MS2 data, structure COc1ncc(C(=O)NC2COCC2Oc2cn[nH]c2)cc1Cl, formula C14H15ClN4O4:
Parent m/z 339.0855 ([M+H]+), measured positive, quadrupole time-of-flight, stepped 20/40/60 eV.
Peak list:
mzs = [170.0011, 339.0857, 142.0064, 72.9843, 114.0115, 126.9829, 135.0558, 239.0591, 98.9879, 86.9998, 78.0339, 107.0611];
intensities = [100, 18, 12, 8, 6, 6, 3, 3, 3, 3, 2, 2];
assignment = ["C7H5ClNO2+", "C14H16ClN4O4+", "C6H5ClNO+", "", "C5H5ClN+", "", "C7H7N2O+", "C11H12ClN2O2+", "C4H2ClN+", "", "C5H4N+", "C6H7N2+"]
